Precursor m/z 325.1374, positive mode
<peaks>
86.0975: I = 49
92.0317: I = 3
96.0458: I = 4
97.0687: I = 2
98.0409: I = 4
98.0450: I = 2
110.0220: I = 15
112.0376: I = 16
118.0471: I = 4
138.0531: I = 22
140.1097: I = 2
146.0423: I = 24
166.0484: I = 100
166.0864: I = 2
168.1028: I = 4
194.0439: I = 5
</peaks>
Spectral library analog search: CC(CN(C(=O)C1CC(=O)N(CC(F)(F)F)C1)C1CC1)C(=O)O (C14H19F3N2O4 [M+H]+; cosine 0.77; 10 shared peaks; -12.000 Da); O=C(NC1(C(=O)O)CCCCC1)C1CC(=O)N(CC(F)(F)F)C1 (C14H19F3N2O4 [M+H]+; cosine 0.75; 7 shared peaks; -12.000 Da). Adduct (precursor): [M+H]+. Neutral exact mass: 324.1297. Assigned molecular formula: C13H19F3N2O4. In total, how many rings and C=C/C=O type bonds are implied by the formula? 4. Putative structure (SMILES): C(N1CC(C(=O)NC(CC(C)C)C(=O)O)CC1=O)C(F)(F)F. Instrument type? Bruker timsTOF Pro 2. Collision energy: 40 eV. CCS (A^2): 176.3.
